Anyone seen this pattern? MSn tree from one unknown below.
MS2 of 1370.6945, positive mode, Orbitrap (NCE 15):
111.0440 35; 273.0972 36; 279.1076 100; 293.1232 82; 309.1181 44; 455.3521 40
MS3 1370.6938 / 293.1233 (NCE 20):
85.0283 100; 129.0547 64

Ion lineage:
C64H108NO30+, minus C52H87NO22 gives C12H21O8+
adduct: [M+NH4]+
formula: C64H104O30
class: Terpene glycosides
smiles: CC1OC(OC2C(OC3CCC4(C)C(CCC5(C)C4CC=C4C6CC(C)(C)CCC6(C(=O)OC6OCC(O)C(O)C6OC6OC(C)C(OC7OC(CO)C(O)C(O)C7O)C(O)C6O)C(O)CC45C)C3(C)C)OC(CO)C(OC3OCC(O)C(O)C3O)C2O)C(O)C(O)C1O
name: Helianthoside 2
